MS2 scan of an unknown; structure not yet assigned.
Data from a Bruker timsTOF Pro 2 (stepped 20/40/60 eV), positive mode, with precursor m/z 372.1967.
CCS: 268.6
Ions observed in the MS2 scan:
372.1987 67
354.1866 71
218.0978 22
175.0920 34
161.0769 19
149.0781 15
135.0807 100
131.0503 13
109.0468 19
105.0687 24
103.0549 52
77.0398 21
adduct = [M+H]+
precursor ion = C22H27FNO3+
diagnostic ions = 109.0468 = fluorobenzyl
formula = C22H26FNO3
rdbe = 10
groups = amide, alcohol, methoxy, benzene ring, piperidine, aryl fluoride
smiles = COC(Cc1ccccc1)C(=O)N1CCC(O)(Cc2cccc(F)c2)CC1
